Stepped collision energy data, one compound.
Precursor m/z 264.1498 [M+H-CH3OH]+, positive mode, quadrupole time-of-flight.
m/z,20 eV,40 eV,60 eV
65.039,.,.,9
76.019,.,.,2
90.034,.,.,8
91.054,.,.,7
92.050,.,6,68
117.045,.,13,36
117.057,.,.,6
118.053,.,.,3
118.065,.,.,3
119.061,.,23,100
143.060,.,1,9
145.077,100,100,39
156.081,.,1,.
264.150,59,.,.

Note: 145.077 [C9H9N2+] is the top peak at low CE, replaced by 119.061 [C7H7N2+] once the energy is high.
FRAGMENTS: 145.077 C9H9N2+, 119.061 C7H7N2+, 117.045 C7H5N2+, 92.050 C6H6N+
FORMULA: C18H21N3O
SMILES: COC(C)c1cccc(NCc2cn3c(C)cccc3n2)c1
